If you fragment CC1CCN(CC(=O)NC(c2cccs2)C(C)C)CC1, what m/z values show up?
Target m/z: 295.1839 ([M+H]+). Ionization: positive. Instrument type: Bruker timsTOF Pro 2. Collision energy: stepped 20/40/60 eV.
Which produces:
| m/z | rel. int. |
|---|---|
| 295.1842 | 36 |
| 157.1342 | 13 |
| 139.0580 | 100 |
| 112.1124 | 29 |
| 111.0266 | 10 |
| 97.0108 | 85 |
